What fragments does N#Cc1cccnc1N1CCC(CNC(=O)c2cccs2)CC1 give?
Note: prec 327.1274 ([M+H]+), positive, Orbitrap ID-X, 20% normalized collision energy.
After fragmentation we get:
#ProductMz	rel_int	assignment
110.9898	30	C5H3OS+
132.0558	2	C7H6N3+
188.1182	3	C11H14N3+
196.0791	2	C10H14NOS+
200.1183	27	C12H14N3+
208.0793	3	C11H14NOS+
243.1240	2	C13H15N4O+
327.1275	100	C17H19N4OS+
